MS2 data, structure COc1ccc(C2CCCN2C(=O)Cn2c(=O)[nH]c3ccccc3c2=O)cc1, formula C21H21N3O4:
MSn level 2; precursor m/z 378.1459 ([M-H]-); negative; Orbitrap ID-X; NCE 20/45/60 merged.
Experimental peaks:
strong (>30%): 157.0409 [C9H5N2O-] 378.1455 [C21H20N3O4-]
medium (5-30%): 161.0358 [C8H5N2O2-] 201.0306 [C10H5N2O3-]
weak (<5%): 41.9983 [CNO-] 174.0437 [C9H6N2O2-] 206.0337
